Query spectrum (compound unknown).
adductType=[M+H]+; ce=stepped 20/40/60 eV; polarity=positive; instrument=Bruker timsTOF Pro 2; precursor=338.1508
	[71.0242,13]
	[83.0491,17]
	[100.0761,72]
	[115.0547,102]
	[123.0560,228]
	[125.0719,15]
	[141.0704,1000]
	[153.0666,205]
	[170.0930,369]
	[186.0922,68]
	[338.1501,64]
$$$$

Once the [M+H]+ adduct is accounted for, M = 338.1508 - 1.0073 = 337.1435 Da.
My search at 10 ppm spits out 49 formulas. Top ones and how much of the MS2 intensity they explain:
C16H20FN3O4 -0.8 ppm, 99%
C19H19N3O3 +2.6 ppm, 99%
C13H20N7O2P +5.7 ppm, 100%
C12H16FN9O2 +7.2 ppm, 99%
C16H23N3O3S -7.4 ppm, 99%
Coverage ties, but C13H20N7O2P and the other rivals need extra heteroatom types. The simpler C19H19N3O3 is right (+2.6 ppm; RDBE 12).
Product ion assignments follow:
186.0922 C12H12NO+, loss of C7H8N2O2
170.0930 C7H12N3O2+, loss of C12H8O
153.0666 C7H9N2O2+, loss of C12H11NO
141.0704 C11H9+, loss of C8H11N3O3
123.0560 C6H7N2O+, loss of C13H13NO2
100.0761 C5H10NO+, loss of C14H10N2O2
Conclusion: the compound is O=C(Cc1ccc2ccccc2c1)NC1(c2ncon2)CCOCC1, formula C19H19N3O3.
